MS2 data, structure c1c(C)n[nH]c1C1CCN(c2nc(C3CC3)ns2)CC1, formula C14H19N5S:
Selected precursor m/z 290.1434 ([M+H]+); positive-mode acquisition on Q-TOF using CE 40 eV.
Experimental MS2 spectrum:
MODERATE [5-30%]: 95.0608	196.0908	135.0922	121.0762	100.0217	162.1035	146.0842	148.0887	147.0916	223.1016	68.0497	154.0433	141.0482	120.0684
INTENSE [>30%]: 163.1108	109.0764	149.1076	191.1294	127.0327	290.1435
